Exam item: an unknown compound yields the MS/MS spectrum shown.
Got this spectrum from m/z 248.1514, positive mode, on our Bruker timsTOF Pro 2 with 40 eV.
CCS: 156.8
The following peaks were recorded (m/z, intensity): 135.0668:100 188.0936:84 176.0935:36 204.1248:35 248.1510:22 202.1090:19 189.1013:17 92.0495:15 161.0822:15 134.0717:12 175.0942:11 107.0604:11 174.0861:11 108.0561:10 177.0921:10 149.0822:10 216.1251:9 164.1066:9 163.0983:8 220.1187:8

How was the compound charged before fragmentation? [M+H]+. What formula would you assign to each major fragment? 204.1248 C10H14N5+, 188.0936 C9H10N5+, 176.0935 C8H10N5+. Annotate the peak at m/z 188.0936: C9H10N5+. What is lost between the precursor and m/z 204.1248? C2H4O. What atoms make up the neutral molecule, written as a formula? C12H17N5O. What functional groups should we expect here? alcohol; aniline nitrogen; pyrimidine. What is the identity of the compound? 2-({5-cyclopropyl-[1,2,4]triazolo[1,5-a]pyrimidin-7-yl}(ethyl)amino)ethan-1-ol. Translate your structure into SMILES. CCN(CCO)c1cc(C2CC2)nc2ncnn12.
